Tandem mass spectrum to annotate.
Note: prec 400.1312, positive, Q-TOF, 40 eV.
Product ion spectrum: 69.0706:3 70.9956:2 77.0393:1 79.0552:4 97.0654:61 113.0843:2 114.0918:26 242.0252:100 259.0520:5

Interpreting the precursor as [M+H]+ gives M = 400.1312 - 1.0073, i.e. 399.1239 Da.
Formula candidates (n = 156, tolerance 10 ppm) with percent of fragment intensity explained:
C13H18FN9O3S +0.5 ppm, 100%
C14H22N7O3PS -0.8 ppm, 100%
C12H25N5O6S2 -1.8 ppm, 100%
C18H20F3N3O2S +2.7 ppm, 100%
Fragment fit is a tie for C18H20F3N3O2S and C12H25N5O6S2. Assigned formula C18H20F3N3O2S (+2.7 ppm, RDBE 9).
Proposed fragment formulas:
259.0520 C11H10F3N2S+, loss of C7H11NO2
242.0252 C11H7F3NS+, loss of C7H14N2O2
114.0918 C6H12NO+, loss of C12H9F3N2OS
97.0654 C6H9O+, loss of C12H12F3N3OS
69.0706 C5H9+, loss of C13H12F3N3O2S
Structural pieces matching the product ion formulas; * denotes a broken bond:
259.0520 *NCc1csc(-c2ccc(C(F)(F)F)cc2)n1
242.0252 *Cc1csc(-c2ccc(C(F)(F)F)cc2)n1
114.0918 *C(N)C1CCCCO1
97.0654 *C(*)C1CCCCO1
Annotated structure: 2-amino-2-(oxan-2-yl)-N-({2-[4-(trifluoromethyl)phenyl]-1,3-thiazol-4-yl}methyl)acetamide (C18H20F3N3O2S), NC(C(=O)NCc1csc(-c2ccc(C(F)(F)F)cc2)n1)C1CCCCO1
